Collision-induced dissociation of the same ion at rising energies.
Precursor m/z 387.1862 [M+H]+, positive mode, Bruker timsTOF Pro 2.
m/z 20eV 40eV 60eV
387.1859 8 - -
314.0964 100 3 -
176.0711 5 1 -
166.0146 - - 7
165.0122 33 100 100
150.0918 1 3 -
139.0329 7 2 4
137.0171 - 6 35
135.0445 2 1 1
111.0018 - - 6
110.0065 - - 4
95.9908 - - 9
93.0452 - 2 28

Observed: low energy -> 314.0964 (C16H16N3O2S+) base peak; high energy -> 165.0122 (C7H5N2OS+) base peak.
FORMULA: C20H26N4O2S
SMILES: CCN(CC)C(CNC(=O)c1sc2nccn2c1C)c1cccc(OC)c1
